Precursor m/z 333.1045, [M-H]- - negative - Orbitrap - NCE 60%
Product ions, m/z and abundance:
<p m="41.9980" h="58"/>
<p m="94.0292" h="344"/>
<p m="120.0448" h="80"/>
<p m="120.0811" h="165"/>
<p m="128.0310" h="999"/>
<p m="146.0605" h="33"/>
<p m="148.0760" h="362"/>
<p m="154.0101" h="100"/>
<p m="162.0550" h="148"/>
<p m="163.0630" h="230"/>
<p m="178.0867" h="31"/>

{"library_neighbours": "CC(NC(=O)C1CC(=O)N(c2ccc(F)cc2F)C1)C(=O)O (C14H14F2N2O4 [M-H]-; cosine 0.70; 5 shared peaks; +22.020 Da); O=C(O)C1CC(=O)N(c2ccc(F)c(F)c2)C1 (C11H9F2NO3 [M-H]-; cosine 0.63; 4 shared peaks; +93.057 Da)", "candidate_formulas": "C11H17F2N6O2P (-0.3 ppm), C10H13F3N8O2 (+1.3 ppm), C14H20ClF5O (-1.5 ppm), C17H16F2N2O3 (-3.4 ppm), C12H22N4O3S2 (-4.7 ppm); 39 CHNOPSFCl formulas within 5 ppm", "formula": "C17H16F2N2O3", "fragments": "163.0630 C9H9NO2-, 148.0760 C9H10NO-, 128.0310 C6H4F2N-, 120.0811 C8H10N-, 94.0292 C5H4NO-", "diagnostic_ions": "41.9980 = cyanate", "smiles": "COc1cc(=O)n2c(c1C(=O)Nc1cc(F)cc(F)c1)CCCC2"}
